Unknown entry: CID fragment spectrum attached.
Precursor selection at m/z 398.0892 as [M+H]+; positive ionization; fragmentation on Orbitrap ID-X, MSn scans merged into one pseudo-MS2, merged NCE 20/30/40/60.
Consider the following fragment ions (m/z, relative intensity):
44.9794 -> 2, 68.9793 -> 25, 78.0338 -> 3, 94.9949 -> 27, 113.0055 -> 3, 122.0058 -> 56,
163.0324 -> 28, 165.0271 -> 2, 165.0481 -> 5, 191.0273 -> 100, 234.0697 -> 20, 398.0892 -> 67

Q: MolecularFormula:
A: C16H14F3N5O2S
Q: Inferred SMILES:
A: Cn1nc(-c2cccs2)cc1C(=O)NCCn1nc(C(F)(F)F)ccc1=O
